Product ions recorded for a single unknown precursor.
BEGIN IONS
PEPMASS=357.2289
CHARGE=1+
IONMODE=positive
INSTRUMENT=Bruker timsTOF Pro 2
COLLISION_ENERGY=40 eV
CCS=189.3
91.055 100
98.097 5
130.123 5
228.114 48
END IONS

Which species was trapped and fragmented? [M+H]+
Precursor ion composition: C20H29N4O2+
Anyone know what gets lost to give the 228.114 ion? C7H15NO
Determine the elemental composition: C20H28N4O2
Degree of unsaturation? 9
functional_groups: methoxy, urea, benzene ring, imidazole
Output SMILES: COC1CCCN(C(=O)NCCc2nccn2Cc2ccccc2)CC1
